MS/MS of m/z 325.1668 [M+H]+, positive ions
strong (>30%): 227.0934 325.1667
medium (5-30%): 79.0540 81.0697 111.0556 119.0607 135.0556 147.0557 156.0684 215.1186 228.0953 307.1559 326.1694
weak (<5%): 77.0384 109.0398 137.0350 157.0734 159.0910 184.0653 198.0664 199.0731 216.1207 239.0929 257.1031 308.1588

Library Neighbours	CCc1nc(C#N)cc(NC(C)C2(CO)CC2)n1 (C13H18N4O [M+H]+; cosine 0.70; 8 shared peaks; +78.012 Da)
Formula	C18H20N4O2
Fragments	307.1559 C18H19N4O+; 227.0934 C12H11N4O+; 215.1186 C13H15N2O+; 156.0684 C10H8N2+; 147.0557 C8H7N2O+; 119.0607 C7H7N2+; 111.0556 C5H7N2O+; 81.0697 C6H9+
Neutral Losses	H2O (water) to 307.1559
Smiles	COc1ccc(C(=O)Nc2ccccc2N2CC3CCC2C3)nn1
Instrument	Bruker timsTOF Pro 2
Collision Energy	stepped 20/40/60 eV
Ccs	176.3
